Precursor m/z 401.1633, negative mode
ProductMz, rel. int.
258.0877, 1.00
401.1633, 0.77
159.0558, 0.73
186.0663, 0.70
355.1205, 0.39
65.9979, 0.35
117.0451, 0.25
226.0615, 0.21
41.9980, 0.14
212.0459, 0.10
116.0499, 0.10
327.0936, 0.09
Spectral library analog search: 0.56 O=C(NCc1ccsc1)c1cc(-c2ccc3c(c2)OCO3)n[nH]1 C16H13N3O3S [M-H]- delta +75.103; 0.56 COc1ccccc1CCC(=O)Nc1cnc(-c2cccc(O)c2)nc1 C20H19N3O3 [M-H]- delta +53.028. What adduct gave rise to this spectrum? [M-H]-. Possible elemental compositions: C23H22N4O3 (+3.4 ppm), C15H32ClFN4OS2 (+3.9 ppm), C21H24F2N4S (+4.0 ppm); 61 CHNOPSFCl formulas within 5 ppm. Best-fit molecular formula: C23H22N4O3. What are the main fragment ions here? 258.0877 C13H12N3O3-, 226.0615 C12H8N3O2-, 212.0459 C11H6N3O2-, 186.0663 C10H8N3O-, 116.0499 C8H6N-, 41.9980 CNO-. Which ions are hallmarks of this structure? 41.9980 = cyanate. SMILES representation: CCOC(=O)c1nn(-c2ccccc2)c(=O)cc1NCCc1c[nH]c2ccccc12. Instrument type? Orbitrap ID-X. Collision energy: stepped or merged NCE 20/30/60.
